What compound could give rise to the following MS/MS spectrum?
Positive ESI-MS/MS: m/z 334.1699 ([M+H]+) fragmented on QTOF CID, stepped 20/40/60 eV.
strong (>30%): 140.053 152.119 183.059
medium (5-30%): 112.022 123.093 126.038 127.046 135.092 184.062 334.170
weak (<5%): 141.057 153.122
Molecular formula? C16H23N5OS. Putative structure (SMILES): Cc1csc(C(C)CNC(=O)N2CCC(c3cnn(C)c3)C2)n1. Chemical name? N-[2-(4-methyl-1,3-thiazol-2-yl)propyl]-3-(1-methyl-1H-pyrazol-4-yl)pyrrolidine-1-carboxamide.
